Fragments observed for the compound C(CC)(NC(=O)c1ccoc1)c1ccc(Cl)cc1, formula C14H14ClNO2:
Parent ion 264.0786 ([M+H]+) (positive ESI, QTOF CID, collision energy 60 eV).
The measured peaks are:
Product m/z    Abundance
125.0161       100
89.0388        32
90.0465        12
99.0003        11
95.0132        6
